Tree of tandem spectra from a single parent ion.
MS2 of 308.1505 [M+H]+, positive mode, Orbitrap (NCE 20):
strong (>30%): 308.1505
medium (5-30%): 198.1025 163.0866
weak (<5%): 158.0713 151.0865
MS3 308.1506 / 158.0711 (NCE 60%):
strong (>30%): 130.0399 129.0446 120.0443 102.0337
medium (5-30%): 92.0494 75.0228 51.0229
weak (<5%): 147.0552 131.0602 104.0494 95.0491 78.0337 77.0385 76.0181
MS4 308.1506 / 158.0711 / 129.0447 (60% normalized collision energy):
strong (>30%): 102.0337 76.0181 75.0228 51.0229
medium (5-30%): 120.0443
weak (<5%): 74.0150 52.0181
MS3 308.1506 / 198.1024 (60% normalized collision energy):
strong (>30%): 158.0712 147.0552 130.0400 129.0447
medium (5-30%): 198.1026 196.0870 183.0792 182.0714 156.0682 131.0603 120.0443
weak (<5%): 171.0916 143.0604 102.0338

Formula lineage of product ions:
C17H18N5O+, minus C8H10N2O gives C9H8N3+, minus CH3N gives C8H5N2+
C17H18N5O+, minus C5H6N2O gives C12H12N3+
- Formula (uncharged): C17H17N5O
- What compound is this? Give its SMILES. Cc1ccc(=O)n(CC2CN(c3cnc4ccccc4n3)C2)n1
- Common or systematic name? 6-methyl-2-{[1-(quinoxalin-2-yl)azetidin-3-yl]methyl}-2,3-dihydropyridazin-3-one
